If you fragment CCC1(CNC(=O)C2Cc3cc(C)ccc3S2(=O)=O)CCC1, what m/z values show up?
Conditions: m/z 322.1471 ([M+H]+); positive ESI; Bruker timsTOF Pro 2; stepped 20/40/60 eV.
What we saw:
#mz	Relative	annotation
226.054	100	C10H12NO3S+
209.028	90	C10H9O3S+
145.065	55	C10H9O+
117.070	37	C9H9+
115.055	33	C9H7+
322.147	32	C17H24NO3S+
91.055	29	C7H7+
97.102	21	C7H13+
125.042	6	C7H9S+
181.033	3	C9H9O2S+
135.027	2	C8H7S+
Ion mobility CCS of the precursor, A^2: 177.3
